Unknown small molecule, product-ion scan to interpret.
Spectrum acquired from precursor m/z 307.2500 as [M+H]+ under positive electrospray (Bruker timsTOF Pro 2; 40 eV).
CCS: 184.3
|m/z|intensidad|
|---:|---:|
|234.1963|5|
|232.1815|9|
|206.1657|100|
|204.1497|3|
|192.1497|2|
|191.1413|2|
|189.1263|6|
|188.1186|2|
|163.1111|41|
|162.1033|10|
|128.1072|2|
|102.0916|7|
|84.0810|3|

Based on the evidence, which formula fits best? C17H30N4O
Top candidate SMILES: Cc1nc(N2CCN(CCCO)CC2)nc(C)c1CC(C)C
